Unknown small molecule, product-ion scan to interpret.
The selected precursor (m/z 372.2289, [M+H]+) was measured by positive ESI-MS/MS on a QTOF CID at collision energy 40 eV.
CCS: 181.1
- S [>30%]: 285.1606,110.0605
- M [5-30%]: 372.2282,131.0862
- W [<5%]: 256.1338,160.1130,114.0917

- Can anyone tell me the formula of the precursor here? C21H30N3O3+
- The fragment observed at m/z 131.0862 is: C10H11+
- Observed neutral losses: C4H9NO (morpholine) to 285.1606
- Give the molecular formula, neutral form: C21H29N3O3
- Best-matching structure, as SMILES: O=C1CC(C(=O)N2CCCC2c2ccccc2)CN1CCN1CCOCC1
- Which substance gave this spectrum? 1-[2-(morpholin-4-yl)ethyl]-4-(2-phenylpyrrolidine-1-carbonyl)pyrrolidin-2-one
